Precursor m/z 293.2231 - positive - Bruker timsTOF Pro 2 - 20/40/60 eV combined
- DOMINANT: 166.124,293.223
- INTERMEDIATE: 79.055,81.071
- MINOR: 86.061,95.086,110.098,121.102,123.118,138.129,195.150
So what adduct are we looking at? [M+H]+
Exact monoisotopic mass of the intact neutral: 292.2151
Molecular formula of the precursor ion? C17H29N2O2+
Interpreted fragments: 166.124 C10H16NO+; 138.129 C9H16N+; 123.118 C9H15+; 95.086 C7H11+; 86.061 C4H8NO+; 81.071 C6H9+; 79.055 C6H7+
Which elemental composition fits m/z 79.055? C6H7+
Which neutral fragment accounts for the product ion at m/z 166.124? C7H13NO
Chemical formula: C17H28N2O2
Rings/DBs: 5
Present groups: urea, pyrrolidine
Please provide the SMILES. O=C(NC1CC12CCOCC2)N1CCC2(CCCCC2)C1
Compound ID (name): N-{6-oxaspiro[2.5]octan-1-yl}-2-azaspiro[4.5]decane-2-carboxamide
